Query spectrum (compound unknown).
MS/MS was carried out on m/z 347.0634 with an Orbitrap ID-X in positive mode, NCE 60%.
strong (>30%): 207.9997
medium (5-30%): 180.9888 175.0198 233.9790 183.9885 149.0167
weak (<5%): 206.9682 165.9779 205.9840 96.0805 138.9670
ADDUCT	[M+H]+
FORMULA	C15H14N4O2S2
SMILES	N(C(=O)NC1CCOC1C=C)c1nc2ccc3scnc3c2s1
